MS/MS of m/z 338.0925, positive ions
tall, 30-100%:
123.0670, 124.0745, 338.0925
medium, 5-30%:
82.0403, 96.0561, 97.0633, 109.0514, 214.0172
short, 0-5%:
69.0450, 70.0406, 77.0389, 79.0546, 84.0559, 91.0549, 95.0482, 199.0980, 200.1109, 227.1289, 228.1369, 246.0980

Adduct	[M+H]+
Formula	C13H15N5O4S
Fragments	124.0745 C7H10NO+; 123.0670 C5H7N4+; 109.0514 C4H5N4+
Groups	nitro, sulfonamide, benzene ring
Smiles	[N+](=O)([O-])c1cc(C)c(C)cc1S(=O)(=O)N1CCCn2ncnc21
Instrument	Bruker timsTOF Pro 2
Collision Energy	stepped 20/40/60 eV
Ccs	169.4
